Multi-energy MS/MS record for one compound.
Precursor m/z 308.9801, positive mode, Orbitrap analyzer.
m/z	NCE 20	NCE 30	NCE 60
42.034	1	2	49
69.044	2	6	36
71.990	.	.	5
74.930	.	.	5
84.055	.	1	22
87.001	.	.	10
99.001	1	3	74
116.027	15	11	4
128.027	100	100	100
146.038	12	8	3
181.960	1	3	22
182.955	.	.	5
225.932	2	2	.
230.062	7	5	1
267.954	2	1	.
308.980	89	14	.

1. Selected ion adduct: [M+H]+
2. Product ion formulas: 181.960 C7H5BrN+, 128.027 C4H6N3S+, 116.027 C3H6N3S+, 99.001 C3H3N2S+, 84.055 C3H6N3+, 42.034 C2H4N+
3. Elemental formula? C11H9BrN4S
4. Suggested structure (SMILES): Cc1nnc2n1N=C(c1ccc(Br)cc1)CS2
